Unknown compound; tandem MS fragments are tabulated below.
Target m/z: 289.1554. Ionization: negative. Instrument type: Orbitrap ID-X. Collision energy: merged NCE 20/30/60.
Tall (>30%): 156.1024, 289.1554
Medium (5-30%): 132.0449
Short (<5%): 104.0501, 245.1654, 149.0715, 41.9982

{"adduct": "[M-H]-", "formula": "C16H22N2O3", "smiles": "O=C(O)CCC1CCCN(C(=O)CCc2cccnc2)C1"}
